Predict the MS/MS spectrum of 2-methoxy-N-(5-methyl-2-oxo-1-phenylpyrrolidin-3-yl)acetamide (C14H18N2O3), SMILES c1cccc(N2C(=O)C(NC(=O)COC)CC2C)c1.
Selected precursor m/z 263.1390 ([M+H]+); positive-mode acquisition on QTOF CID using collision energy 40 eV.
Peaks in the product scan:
strong (>30%): 118.066 [C8H8N+] 120.082 [C8H10N+]
medium (5-30%): 77.039 [C6H5+] 146.097 [C10H12N+] 160.077 [C10H10NO+] 174.092 [C11H12NO+]
weak (<5%): 93.058 [C6H7N+] 94.066 [C6H8N+] 104.049 [C7H6N+] 130.066 [C9H8N+] 131.074 [C9H9N+] 132.045 [C8H6NO+] 132.082 [C9H10N+] 134.098 [C9H12N+] 203.118 [C12H15N2O+]
Collision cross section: 159.3
